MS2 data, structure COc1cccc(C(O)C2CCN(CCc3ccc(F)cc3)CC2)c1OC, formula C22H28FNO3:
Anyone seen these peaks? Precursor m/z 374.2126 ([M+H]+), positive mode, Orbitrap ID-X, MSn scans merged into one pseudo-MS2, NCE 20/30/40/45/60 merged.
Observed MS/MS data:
S, > 30 %: 123.0605, 204.1189, 356.2021, 103.0542, 374.2127
M, 5–30 %: 152.0872, 136.0521, 95.0492, 232.1341, 178.1032, 98.0965
W, ≤ 5 %: 51.0230
